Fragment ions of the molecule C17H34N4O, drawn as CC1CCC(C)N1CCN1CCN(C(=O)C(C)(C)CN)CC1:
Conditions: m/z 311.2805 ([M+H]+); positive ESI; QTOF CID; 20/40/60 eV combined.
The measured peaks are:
70.065[5](C4H8N+) 72.080[3](C4H10N+) 84.081[3](C5H10N+) 113.108[26](C6H13N2+) 114.092[10](C6H12NO+) 126.092[14](C7H12NO+) 126.128[61](C8H16N+) 169.134[5](C9H17N2O+) 171.115[2] 212.176[52](C11H22N3O+) 311.281[100](C17H35N4O+)
